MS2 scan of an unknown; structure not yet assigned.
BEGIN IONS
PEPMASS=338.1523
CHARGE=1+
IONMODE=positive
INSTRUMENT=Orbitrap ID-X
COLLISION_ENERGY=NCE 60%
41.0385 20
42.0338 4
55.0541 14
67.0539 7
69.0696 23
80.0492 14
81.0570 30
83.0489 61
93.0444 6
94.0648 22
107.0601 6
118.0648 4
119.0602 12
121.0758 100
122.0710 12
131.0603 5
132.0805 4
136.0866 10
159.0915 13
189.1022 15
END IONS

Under [M+H]+, neutral M equals 338.1523 - 1.0073 = 337.1450 Da.
Elemental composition C16H23N3O3S (-2.9 ppm, RDBE 7), picked from 25 formulas within 5 ppm.
Formulas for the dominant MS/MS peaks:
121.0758 C7H9N2+, loss of C9H15NO3S
94.0648 C6H8N+, loss of C10H16N2O3S
83.0489 C5H7O+, loss of C11H17N3O2S
81.0570 C5H7N+, loss of C11H17N2O3S
69.0696 C5H9+, loss of C11H15N3O3S
Bond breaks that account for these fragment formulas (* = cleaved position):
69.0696 *C1CC(C)C1
Match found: C16H23N3O3S / CC1CC(NS(=O)(=O)c2cccc(N3CC4COCC4C3)n2)C1
Stereochemistry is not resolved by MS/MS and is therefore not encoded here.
